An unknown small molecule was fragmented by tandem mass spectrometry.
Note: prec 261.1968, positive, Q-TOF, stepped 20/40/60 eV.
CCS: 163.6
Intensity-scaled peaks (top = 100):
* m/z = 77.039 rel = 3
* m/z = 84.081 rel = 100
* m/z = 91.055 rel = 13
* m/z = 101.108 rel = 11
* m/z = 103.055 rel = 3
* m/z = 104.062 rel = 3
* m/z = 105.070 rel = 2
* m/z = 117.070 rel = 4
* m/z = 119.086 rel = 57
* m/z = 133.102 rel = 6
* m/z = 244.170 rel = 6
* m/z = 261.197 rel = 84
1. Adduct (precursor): [M+H]+
2. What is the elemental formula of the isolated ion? C16H25N2O+
3. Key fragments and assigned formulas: 244.170 C16H22NO+; 119.086 C9H11+; 101.108 C5H13N2+; 91.055 C7H7+; 84.081 C5H10N+
4. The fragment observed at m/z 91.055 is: C7H7+
5. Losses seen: H3N (ammonia) to 244.170
6. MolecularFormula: C16H24N2O
7. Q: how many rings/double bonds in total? 6
8. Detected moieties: amide; secondary amine; benzene ring; piperidine
9. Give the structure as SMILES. Cc1ccc(CCC(=O)NC2CCCNC2)c(C)c1
